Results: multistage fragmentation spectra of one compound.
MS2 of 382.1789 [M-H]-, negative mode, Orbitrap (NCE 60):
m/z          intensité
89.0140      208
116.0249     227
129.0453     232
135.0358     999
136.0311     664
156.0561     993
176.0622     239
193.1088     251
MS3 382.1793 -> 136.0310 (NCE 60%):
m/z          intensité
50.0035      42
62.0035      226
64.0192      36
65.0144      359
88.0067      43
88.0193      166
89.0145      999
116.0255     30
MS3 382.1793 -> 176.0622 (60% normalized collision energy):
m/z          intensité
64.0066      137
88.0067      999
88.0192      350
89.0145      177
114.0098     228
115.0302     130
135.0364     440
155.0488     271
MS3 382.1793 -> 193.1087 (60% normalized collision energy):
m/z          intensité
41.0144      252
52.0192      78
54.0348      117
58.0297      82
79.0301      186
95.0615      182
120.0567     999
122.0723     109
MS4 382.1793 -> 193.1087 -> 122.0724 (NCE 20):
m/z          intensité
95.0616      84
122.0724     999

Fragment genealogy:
C19H21FN7O- -(C13H18N4O)-> C6H3FN3-
C19H21FN7O- -(C10H14N4O)-> C9H7FN3-
C19H21FN7O- -(C10H8FN3)-> C9H13N4O- -(C3H5NO)-> C6H8N3-
1. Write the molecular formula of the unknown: C19H22FN7O
2. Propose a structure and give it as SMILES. Cc1nc(C(=O)N(C)C)nc(N2CCC(Nc3ncc(C#N)cc3F)C2)c1C
